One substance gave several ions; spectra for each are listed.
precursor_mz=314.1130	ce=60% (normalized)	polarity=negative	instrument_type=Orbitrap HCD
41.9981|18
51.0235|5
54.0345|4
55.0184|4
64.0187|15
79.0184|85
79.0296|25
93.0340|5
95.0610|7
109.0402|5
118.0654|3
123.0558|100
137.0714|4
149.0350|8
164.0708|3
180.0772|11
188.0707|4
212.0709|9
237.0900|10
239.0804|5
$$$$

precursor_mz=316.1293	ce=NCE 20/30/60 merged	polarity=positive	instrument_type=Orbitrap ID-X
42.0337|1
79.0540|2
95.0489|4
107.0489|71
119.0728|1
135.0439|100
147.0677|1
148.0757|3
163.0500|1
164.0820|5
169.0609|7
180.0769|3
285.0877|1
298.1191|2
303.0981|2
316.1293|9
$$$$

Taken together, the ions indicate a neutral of 315.1203 from 314.1130 as [M-H]-, 315.1220 from 316.1293 as [M+H]+.
{"formula": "C16H17N3O4", "fragments": "from the [M-H]- precursor, 180.0772 C8H10N3O2-, 149.0350 C7H5N2O2-, 123.0558 C6H7N2O-, 79.0296 C4H3N2-, 41.9981 CNO-", "smiles": "c1(CN(C)C(=O)c2c(C)c(C)n[nH]c2=O)ccc(C(=O)O)cc1"}
